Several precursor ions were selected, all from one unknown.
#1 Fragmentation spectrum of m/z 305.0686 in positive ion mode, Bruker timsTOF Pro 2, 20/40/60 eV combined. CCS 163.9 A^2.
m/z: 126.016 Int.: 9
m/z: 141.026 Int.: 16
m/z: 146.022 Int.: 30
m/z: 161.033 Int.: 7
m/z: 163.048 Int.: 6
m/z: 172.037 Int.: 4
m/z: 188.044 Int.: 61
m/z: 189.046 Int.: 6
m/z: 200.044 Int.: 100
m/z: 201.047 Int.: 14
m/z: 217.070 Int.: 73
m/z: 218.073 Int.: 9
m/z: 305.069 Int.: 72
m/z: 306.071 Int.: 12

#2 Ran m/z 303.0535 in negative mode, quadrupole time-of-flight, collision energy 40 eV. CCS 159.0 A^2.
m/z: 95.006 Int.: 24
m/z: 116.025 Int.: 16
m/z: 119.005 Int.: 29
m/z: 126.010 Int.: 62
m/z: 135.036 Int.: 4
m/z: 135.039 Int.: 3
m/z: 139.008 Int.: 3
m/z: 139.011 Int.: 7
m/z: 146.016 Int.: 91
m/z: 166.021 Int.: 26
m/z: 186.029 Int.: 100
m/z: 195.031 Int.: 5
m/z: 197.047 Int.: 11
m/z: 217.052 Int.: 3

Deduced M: 304.0613 from 305.0686 as [M+H]+; 304.0608 from 303.0535 as [M-H]-.
1. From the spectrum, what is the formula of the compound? C11H11F3N4OS
2. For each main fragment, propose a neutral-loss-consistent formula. from the [M-H]- precursor, 186.029 C7H3F3N3-; 166.021 C7H2F2N3-; 146.016 C7HFN3-; 116.025 C6H2N3-
3. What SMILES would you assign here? CSCC(=O)NCc1nnc2ccc(C(F)(F)F)cn12
4. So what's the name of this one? 2-(methylsulfanyl)-N-{[6-(trifluoromethyl)-[1,2,4]triazolo[4,3-a]pyridin-3-yl]methyl}acetamide
